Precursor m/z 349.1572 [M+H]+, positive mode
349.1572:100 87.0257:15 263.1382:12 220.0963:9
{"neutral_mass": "348.1508", "formula": "C18H24N2O3S", "fragments": "263.1382 C14H19N2O3+, 220.0963 C12H14NO3+, 87.0257 C4H7S+", "name": "methyl 4-[4-(thiolan-3-yl)-1,4-diazepane-1-carbonyl]benzoate", "smiles": "COC(=O)c1ccc(C(=O)N2CCCN(C3CCSC3)CC2)cc1", "instrument": "Orbitrap ID-X", "collision_energy": "NCE 20"}
